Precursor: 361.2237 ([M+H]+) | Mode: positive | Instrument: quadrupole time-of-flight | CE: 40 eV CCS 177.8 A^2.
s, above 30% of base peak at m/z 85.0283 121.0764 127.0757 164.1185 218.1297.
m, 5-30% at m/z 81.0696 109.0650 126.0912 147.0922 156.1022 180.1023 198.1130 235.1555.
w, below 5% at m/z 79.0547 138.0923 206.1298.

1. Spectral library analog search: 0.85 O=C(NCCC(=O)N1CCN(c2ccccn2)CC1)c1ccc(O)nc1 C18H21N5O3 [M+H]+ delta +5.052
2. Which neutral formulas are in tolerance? C19H28N4O3 (+0.8 ppm), C14H29ClN8O (+3.2 ppm), C14H28F4N4O2 (+4.4 ppm), C18H32O7 (+4.5 ppm), C19H31ClF2N2 (+5.7 ppm); 29 CHNOPSFCl formulas within 10 ppm
3. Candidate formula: C19H28N4O3
4. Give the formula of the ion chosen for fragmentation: C19H29N4O3+
5. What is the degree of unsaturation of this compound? 8
6. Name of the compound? N-{3-oxo-3-[4-(pyridin-2-yl)piperazin-1-yl]propyl}-3-(oxolan-2-yl)propanamide
7. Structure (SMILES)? O=C(CCC1CCCO1)NCCC(=O)N1CCN(c2ccccn2)CC1
